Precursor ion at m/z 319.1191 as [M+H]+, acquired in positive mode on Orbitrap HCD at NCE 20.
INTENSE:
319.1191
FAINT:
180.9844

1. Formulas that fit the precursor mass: C18H14N4O2 (+0.5 ppm), C11H19F4N2O2P (-0.6 ppm), C12H21F3O4S (+1.8 ppm); 31 CHNOPSFCl formulas within 5 ppm
2. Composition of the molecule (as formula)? C18H14N4O2
3. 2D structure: c1ccc2c(c1)OCCC2c1nc(-c2ccc3nc[nH]c3c2)no1
